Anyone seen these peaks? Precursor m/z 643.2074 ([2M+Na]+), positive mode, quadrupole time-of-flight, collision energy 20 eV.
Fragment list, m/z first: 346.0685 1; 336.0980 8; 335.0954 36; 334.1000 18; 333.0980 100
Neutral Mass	310.1084
Formula	C15H19ClN2O3
